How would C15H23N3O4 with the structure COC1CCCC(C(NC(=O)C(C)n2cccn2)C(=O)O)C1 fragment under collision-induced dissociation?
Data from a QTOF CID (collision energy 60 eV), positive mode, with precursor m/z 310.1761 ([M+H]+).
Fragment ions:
high (> 30 %): 95.0610 [C5H7N2+]. mid (5–30 %): 77.0395 [C6H5+]	91.0548 [C7H7+]	93.0703 [C7H9+]	69.0457 [C3H5N2+]	68.0504 [C4H6N+]. low (≤ 5 %): 110.0971 [C7H12N+]	79.0547 [C6H7+].
